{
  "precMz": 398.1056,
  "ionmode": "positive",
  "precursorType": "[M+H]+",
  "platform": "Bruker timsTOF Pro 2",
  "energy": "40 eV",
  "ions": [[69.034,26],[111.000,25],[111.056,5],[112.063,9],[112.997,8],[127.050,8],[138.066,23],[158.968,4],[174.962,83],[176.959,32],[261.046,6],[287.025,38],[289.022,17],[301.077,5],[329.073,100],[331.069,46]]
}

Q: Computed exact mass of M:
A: 397.0975
Q: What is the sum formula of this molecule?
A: C16H20ClN5O3S
Q: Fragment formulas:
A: 329.073 C14H18ClN2O3S+, 287.025 C11H12ClN2O3S+, 261.046 C10H14ClN2O2S+, 174.962 C6H4ClO2S+, 138.066 C6H8N3O+, 111.056 C5H7N2O+, 111.000 C6H4Cl+, 69.034 C4H5O+
Q: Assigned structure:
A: CC(Cn1cncn1)C(=O)N1CCN(S(=O)(=O)c2ccc(Cl)cc2)CC1
Q: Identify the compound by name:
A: 1-[4-(4-chlorobenzenesulfonyl)piperazin-1-yl]-2-methyl-3-(1H-1,2,4-triazol-1-yl)propan-1-one
